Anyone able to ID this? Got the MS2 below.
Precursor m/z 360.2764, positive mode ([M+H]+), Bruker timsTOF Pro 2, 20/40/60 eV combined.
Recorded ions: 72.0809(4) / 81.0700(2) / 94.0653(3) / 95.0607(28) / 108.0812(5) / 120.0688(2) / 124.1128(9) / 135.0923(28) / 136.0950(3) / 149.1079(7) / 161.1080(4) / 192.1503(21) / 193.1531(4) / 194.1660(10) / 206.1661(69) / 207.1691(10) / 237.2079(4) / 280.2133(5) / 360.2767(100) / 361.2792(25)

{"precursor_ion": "C20H34N5O+", "formula": "C20H33N5O", "rdbe": "7", "groups": "tertiary amine, urea, piperidine, pyrazole", "smiles": "CCN1CCCC(CN(C)C(=O)NC2C=CCCC2)C1c1cnn(C)c1", "name": "1-(cyclohex-2-en-1-yl)-3-{[(2R,3S)-1-ethyl-2-(1-methyl-1H-pyrazol-4-yl)piperidin-3-yl]methyl}-3-methylurea"}
